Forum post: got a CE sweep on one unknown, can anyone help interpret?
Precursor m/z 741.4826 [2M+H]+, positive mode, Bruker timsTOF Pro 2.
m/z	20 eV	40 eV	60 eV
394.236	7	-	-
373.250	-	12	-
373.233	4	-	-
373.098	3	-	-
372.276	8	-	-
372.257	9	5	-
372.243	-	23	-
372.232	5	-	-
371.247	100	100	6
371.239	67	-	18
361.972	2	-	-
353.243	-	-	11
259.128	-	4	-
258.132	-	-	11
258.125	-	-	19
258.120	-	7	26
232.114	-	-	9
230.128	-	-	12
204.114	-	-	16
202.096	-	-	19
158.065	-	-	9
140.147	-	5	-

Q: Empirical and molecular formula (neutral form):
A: C21H30N4O2
Q: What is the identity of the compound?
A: N-(1,5-dimethyl-3-oxo-2-phenyl-2,3-dihydro-1H-pyrazol-4-yl)-2-(3,5-dimethylpiperidin-1-yl)propanamide
Q: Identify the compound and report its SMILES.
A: Cc1c(NC(=O)C(C)N2CC(C)CC(C)C2)c(=O)n(-c2ccccc2)n1C
